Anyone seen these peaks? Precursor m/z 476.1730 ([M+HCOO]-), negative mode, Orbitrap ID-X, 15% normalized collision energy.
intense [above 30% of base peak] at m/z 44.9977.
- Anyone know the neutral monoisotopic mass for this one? 431.1745
- Deduce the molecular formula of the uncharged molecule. C19H22F5N5O
- Molecular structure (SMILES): FC(F)(F)c1ccnc(N(C)CC2CCN(C(=O)c3cn(C)nc3C(F)F)CC2)c1
